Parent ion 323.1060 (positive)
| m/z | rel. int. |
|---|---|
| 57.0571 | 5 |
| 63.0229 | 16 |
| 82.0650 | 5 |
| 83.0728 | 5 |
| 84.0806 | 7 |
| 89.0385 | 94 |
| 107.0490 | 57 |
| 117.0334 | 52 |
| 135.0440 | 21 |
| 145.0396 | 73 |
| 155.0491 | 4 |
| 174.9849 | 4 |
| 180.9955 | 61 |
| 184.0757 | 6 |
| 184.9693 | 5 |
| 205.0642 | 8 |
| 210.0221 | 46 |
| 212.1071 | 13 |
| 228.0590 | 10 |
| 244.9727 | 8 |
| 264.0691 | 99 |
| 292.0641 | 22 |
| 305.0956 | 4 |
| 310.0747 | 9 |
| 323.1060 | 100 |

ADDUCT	[M+H]+
FORMULA	C15H18N2O4S
FRAGMENTS	264.0691 C13H14NO3S+, 180.9955 C8H5O3S+, 117.0334 C8H5O+, 107.0490 C7H7O+, 89.0385 C7H5+
RDBE	8
SMILES	CNC(=O)C1CCCN(S(=O)(=O)c2cccc3ccoc23)C1
INSTRUMENT	Orbitrap ID-X, MSn scans merged into one pseudo-MS2
COLLISION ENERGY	merged NCE 15/20/30/40/60
